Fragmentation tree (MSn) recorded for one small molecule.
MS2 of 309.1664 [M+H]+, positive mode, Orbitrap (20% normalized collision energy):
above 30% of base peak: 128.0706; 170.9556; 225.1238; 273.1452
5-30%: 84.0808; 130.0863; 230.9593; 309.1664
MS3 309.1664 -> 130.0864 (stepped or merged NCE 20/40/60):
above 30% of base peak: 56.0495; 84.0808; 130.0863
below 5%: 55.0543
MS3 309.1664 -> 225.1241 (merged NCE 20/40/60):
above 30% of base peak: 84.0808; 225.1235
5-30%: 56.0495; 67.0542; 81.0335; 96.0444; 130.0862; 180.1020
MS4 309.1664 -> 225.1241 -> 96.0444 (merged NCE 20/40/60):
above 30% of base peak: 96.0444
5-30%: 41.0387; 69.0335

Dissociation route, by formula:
C12H25N2O7+ -(C6H13NO5)-> C6H12NO2+
C12H25N2O7+ -(CH8O4)-> C11H17N2O3+ -(C6H11NO2)-> C5H6NO+
Q: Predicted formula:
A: C12H24N2O7
Q: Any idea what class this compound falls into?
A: Carboxylic acids and derivatives / Amino acids, peptides, and analogues
Q: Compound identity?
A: fructosyl-lysine
Q: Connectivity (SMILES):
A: NC(CCCCNCC(=O)C(O)C(O)C(O)CO)C(=O)O
Q: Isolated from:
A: Escherichia coli
